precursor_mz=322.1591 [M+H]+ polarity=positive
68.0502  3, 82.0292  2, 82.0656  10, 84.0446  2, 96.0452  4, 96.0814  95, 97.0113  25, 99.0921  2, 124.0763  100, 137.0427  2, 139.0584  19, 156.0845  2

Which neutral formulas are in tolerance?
C13H24FN3O3S (-1.3 ppm), C16H23N3O2S (+2.3 ppm), C10H23ClF3N5O (-7.8 ppm); 34 CHNOPSFCl formulas within 10 ppm
State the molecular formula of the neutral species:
C16H23N3O2S
Fragmentation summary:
139.0584 C8H11S+; 124.0763 C7H10NO+; 97.0113 C5H5S+; 96.0814 C6H10N+; 96.0452 C5H6NO+; 82.0656 C5H8N+; 68.0502 C4H6N+
Structure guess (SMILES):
CC(CNC(=O)NC1CC(=O)N(C2CC2)C1)Cc1cccs1
MS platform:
Bruker timsTOF Pro 2
Energy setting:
40 eV
CCS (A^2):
175.2
